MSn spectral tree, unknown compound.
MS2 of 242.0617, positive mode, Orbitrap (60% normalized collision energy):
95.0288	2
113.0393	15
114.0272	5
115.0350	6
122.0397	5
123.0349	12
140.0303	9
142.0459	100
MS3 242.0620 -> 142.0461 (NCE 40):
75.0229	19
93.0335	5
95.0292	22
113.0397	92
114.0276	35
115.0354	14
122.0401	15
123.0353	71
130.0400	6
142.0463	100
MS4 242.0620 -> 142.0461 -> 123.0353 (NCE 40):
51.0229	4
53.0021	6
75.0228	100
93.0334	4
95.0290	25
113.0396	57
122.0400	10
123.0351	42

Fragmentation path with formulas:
C11H10F2NO3+ -(C4H4O3)-> C7H6F2N+
Q: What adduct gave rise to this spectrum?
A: [M+H]+
Q: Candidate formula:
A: C11H9F2NO3
Q: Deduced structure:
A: O=C(O)C1CC(=O)N(c2ccc(F)cc2F)C1
